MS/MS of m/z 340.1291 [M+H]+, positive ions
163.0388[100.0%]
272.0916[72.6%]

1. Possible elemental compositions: C10H18F5N3O4 (+0.2 ppm), C18H17N3O4 (-0.2 ppm), C9H19FN7O4P (-0.6 ppm), C11H14FN9O3 (+4.3 ppm); 32 CHNOPSFCl formulas within 5 ppm
2. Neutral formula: C18H17N3O4
3. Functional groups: ester; amide; methoxy; benzene ring; furan; pyrazole
4. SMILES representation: c1cc(C(=O)OC)ccc1C(=O)NCC(c1ccco1)n1cccn1
5. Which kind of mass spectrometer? Orbitrap ID-X
6. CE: NCE 20%
